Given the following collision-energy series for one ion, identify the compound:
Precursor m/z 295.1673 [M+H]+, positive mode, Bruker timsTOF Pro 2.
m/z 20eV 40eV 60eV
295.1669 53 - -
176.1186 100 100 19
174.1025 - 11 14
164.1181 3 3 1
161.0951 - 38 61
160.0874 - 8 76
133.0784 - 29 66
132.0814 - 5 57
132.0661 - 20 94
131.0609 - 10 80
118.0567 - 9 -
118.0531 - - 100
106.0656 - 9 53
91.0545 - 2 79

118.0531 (C7H6N2+) becomes the base peak at high energy, while 176.1186 (C10H14N3+) holds that role at low energy.
- Peak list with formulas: 176.1186 C10H14N3+; 174.1025 C10H12N3+; 161.0951 C9H11N3+; 160.0874 C9H10N3+; 133.0784 C8H9N2+; 132.0814 C9H10N+; 131.0609 C8H7N2+; 118.0531 C7H6N2+
- Which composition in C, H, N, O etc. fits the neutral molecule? C16H18N6
- Best-matching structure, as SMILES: CN(C)c1ccc(C2CCCN2c2ncccc2C#N)nn1
